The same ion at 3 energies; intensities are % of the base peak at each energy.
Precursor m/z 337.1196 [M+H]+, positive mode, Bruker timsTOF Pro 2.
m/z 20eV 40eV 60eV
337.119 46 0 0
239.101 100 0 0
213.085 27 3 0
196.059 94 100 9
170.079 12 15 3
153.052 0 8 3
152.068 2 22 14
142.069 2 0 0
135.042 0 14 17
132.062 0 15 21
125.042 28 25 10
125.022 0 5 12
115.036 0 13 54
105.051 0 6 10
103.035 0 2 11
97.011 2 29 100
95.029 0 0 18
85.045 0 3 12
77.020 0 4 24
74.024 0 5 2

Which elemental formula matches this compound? C14H19F3N2O2S
What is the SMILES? CC(Cc1cccs1)NC(=O)N1CCC(O)(C(F)(F)F)CC1
